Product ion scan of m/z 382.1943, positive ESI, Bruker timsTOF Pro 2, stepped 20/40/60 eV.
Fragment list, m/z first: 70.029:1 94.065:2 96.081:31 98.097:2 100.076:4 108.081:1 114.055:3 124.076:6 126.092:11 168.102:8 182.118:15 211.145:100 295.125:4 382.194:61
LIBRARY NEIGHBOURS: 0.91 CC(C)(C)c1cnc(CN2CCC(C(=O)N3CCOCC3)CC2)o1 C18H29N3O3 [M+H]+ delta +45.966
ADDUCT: [M+H]+
FORMULA: C19H25F2N3O3
FRAGMENTS: 168.102 C9H14NO2+; 126.092 C7H12NO+; 96.081 C6H10N+
SMILES: O=C(CCN1CCCC(C(=O)N2CCOCC2)C1)Nc1ccc(F)c(F)c1
